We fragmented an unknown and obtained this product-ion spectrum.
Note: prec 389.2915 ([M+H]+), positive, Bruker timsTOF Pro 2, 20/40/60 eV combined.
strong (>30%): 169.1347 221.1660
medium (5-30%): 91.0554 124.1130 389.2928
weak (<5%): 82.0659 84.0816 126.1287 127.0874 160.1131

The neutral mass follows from [M+H]+ as 389.2915 - 1.0073 = 388.2842 Da.
10 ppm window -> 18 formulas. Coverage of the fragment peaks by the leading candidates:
C22H36N4O2 +1.0 ppm, 97%
C19H37FN4O3 -1.9 ppm, 72%
C20H41N2O3P -3.2 ppm, 76%
C15H33FN10O +5.0 ppm, 95%
best_formula=C22H36N4O2 ppm_error=+1.0 rdbe=7
Breaking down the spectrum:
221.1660 C13H21N2O+, loss of C9H16N2O
169.1347 C9H17N2O+, loss of C13H20N2O
160.1131 C11H14N+, loss of C11H23N3O2
127.0874 C6H11N2O+, loss of C16H26N2O
126.1287 C8H16N+, loss of C14H21N3O2
124.1130 C8H14N+, loss of C14H23N3O2
91.0554 C7H7+, loss of C15H30N4O2; benzyl/tropylium
So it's CCCN1CCC(CNC(=O)N(C)CC2(O)CCN(Cc3ccccc3)C2)C1, which fits C22H36N4O2.
